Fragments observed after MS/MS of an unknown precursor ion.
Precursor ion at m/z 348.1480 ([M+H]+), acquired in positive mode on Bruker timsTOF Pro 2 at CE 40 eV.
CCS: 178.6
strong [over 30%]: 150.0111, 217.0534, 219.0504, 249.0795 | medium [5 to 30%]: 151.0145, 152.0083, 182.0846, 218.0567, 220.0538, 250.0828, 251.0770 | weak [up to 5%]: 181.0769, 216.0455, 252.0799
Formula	C18H22ClN3O2
Smiles	COC1CC(C(=O)N2CCCC2)N(Cc2ccc(Cl)cc2C#N)C1
